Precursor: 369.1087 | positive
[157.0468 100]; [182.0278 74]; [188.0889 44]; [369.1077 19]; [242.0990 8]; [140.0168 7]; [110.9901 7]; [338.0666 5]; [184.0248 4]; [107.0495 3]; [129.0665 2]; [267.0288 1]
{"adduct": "[M+H]+", "formula": "C17H18F2N2O3S", "fragments": "242.0990 C12H14F2NO2+; 188.0889 C9H12F2NO+; 157.0468 C8H7F2O+; 140.0168 C6H6NOS+; 110.9901 C5H3OS+", "groups": "amide; benzene ring; thiophene", "smiles": "CN(Cc1ccc(OC(F)F)cc1)C(=O)CCNC(=O)c1ccsc1", "instrument": "Bruker timsTOF Pro 2", "collision_energy": "20 eV", "ccs": "188.4"}
